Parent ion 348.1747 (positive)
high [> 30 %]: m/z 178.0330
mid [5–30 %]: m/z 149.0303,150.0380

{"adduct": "[M+H]+", "formula": "C18H25N3O2S", "fragments": "178.0330 C9H8NOS+; 150.0380 C8H8NS+; 149.0303 C8H7NS+", "smiles": "Cn1c(=O)sc2cc(CNCCC(=O)NC3CCCCC3)ccc21", "instrument": "Bruker timsTOF Pro 2", "collision_energy": "40 eV", "ccs": "195.9"}
